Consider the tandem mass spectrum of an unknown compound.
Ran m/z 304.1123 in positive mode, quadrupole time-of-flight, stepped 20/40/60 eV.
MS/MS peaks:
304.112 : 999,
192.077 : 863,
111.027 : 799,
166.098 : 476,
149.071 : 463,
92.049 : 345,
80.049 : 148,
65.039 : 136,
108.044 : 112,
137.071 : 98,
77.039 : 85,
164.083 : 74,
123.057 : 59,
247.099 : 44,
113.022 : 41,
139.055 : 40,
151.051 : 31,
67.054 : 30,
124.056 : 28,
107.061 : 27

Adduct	[M+H]+
Formula	C15H17N3O2S
Smiles	CC(C(=O)N1CCc2c(ncn(C)c2=O)C1)c1cccs1
